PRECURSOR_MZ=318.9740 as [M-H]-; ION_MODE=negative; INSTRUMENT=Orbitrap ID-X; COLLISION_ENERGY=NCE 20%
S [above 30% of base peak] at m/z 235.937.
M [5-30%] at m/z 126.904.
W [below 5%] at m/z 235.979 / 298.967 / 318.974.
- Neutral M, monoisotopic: 319.9822
- Parent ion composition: C10H9FIN2O-
- Main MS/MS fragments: 235.937 C6H4FIN-; 126.904 I-
- Note: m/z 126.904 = I-
- Single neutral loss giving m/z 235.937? C4H5NO
- Are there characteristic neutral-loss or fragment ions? 126.904 = iodide
- Formula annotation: C10H10FIN2O
- how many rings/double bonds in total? 6
- Substructures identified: urea, benzene ring, aryl fluoride
- Structure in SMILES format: O=C(Nc1ccc(I)cc1F)NC1CC1
- Known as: 1-Cyclopropyl-3-(2-fluoro-4-iodophenyl)urea
